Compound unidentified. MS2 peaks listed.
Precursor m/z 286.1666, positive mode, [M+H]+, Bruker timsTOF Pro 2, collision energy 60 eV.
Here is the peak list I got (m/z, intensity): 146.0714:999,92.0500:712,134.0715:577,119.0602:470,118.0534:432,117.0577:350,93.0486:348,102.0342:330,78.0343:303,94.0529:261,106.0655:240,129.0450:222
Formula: C15H19N5O
Smiles: Cc1nn(CC(=O)N2CC3CCC3(N)C2)c2ncccc12
